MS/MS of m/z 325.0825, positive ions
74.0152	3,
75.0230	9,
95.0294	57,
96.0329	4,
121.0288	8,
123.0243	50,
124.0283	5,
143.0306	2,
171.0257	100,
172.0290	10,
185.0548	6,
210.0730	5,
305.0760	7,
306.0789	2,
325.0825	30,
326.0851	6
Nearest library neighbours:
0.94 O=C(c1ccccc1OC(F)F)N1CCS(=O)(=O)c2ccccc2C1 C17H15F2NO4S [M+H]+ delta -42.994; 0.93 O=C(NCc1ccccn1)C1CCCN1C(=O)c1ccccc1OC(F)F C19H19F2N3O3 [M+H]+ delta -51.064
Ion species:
[M+H]+
Which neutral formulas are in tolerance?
C15H14F2N2O2S (+2.5 ppm), C9H17Cl2F3N4O (+6.4 ppm), C12H18FO7P (-6.8 ppm); 87 CHNOPSFCl formulas within 10 ppm
Q: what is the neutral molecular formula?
C15H14F2N2O2S
2D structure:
C(F)(F)Oc1ccccc1C(=O)N(c1nc(C)cs1)C1CC1
MS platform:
Bruker timsTOF Pro 2
Collision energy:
stepped 20/40/60 eV
Collision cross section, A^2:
163.5
